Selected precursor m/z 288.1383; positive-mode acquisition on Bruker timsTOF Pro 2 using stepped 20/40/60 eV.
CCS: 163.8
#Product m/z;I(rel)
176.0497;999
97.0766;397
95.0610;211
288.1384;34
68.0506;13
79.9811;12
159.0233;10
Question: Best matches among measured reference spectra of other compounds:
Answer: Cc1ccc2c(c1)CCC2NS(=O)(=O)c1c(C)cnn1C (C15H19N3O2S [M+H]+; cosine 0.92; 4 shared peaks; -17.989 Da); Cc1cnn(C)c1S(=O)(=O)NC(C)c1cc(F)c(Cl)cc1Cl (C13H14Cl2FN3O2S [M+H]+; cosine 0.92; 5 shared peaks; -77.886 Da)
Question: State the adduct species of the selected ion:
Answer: [M+H]+
Question: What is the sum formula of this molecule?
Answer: C12H21N3O3S
Question: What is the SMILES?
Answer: C1CC(CC)(NS(=O)(=O)c2c(C)cnn2C)CCO1
